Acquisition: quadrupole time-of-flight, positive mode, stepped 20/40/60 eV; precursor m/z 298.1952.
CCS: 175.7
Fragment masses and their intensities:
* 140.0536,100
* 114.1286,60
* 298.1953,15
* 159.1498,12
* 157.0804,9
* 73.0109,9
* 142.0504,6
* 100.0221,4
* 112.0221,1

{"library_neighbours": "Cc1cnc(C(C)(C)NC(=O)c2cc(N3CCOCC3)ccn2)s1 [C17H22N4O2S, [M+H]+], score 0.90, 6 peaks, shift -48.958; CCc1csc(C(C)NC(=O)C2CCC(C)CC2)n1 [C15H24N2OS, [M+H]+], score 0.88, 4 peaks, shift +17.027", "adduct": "[M+H]+", "formula": "C15H27N3OS", "fragments": "159.1498 C8H19N2O+, 157.0804 C7H13N2S+, 140.0536 C7H10NS+, 114.1286 C7H16N+, 100.0221 C4H6NS+", "groups": "amide, secondary amine, thiazole", "smiles": "CNC(CC(C)(C)C)C(=O)NC(C)(C)c1ncc(C)s1"}
